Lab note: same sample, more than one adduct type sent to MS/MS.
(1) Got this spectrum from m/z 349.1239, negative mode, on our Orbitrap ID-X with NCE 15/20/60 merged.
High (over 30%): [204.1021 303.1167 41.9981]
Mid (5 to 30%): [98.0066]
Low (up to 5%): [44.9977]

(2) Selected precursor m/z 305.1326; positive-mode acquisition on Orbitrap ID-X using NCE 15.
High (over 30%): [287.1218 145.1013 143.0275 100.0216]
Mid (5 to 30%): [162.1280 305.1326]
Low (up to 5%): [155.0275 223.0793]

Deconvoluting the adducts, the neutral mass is 304.1257 from 349.1239 as [M+HCOO]-, 304.1253 from 305.1326 as [M+H]+.
Top-ranked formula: C16H20N2O2S
What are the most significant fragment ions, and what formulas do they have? from the [M+H]+ precursor, 287.1218 C16H19N2OS+; 162.1280 C11H16N+; 145.1013 C11H13+; 143.0275 C5H7N2OS+; 100.0216 C4H6NS+
SMILES: c1csc(NC(=O)NCC(C)(O)CCc2ccccc2)c1
